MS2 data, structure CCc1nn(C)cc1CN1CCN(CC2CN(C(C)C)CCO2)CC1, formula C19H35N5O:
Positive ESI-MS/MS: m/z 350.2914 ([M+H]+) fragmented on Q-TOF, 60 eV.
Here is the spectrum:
- 67.0422; 21 C4H5N+
- 68.0503; 21 C4H6N+
- 70.0663; 28 C4H8N+
- 80.0500; 28 C5H6N+
- 81.0585; 36 C5H7N+
- 82.0658; 55 C5H8N+
- 95.0609; 135 C5H7N2+
- 97.0763; 26 C5H9N2+
- 108.0686; 35 C6H8N2+
- 123.0922; 999 C7H11N2+
